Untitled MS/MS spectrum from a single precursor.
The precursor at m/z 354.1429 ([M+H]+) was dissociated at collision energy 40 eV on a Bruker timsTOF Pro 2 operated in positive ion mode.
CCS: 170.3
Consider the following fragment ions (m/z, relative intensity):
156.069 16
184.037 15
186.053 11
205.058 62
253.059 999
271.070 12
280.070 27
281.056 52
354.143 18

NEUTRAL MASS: 353.1351
PRECURSOR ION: C17H19F3N3O2+
FRAGMENTS: 281.056 C13H8F3N2O2+, 253.059 C12H8F3N2O+
NEUTRAL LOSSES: C4H11N (diethylamine) to 281.056
FORMULA: C17H18F3N3O2
RDBE: 9
GROUPS: amide; benzene ring; trifluoromethyl
NAME: N,N-diethyl-6-methyl-4-oxo-1-[2-(trifluoromethyl)phenyl]-1,4-dihydropyridazine-3-carboxamide
SMILES: c1(=O)cc(C)n(-c2ccccc2C(F)(F)F)nc1C(=O)N(CC)CC
